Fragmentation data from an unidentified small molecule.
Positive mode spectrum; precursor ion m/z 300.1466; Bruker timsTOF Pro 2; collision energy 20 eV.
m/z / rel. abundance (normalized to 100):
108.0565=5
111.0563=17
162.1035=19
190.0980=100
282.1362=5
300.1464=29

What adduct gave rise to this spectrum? [M+H]+. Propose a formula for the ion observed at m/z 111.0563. C5H7N2O+. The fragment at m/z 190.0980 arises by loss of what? C5H6N2O. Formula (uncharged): C15H17N5O2. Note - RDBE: 10. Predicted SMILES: C1(C(=O)Nc2ncccc2O)CCN(c2cnccn2)CC1.
